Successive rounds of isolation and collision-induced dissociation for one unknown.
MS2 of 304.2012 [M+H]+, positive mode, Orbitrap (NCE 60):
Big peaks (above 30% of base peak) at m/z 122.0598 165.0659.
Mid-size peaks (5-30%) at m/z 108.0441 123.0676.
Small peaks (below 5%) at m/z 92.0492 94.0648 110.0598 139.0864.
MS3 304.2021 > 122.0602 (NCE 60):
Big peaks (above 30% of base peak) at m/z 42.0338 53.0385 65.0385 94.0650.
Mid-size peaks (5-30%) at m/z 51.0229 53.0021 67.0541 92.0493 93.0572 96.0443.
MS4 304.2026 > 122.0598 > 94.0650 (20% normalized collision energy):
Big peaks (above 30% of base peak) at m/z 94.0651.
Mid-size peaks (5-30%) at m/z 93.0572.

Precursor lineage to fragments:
C17H26N3O2+ -(C10H18N2O)-> C7H8NO+ -(CO)-> C6H8N+
- Anyone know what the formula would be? C17H25N3O2
- In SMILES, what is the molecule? COc1ccncc1CNC(=O)NC1CC1C1CCCCC1
